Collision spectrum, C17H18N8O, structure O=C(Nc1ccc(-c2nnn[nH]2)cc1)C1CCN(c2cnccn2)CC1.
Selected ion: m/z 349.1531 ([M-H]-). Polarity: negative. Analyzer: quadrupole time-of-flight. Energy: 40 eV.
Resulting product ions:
Ion m/z	Height
104.050	100
205.110	78
94.041	61
103.042	52
293.141	52
131.037	32
93.046	29
128.051	27
157.077	25
117.046	20
121.077	13
120.057	12
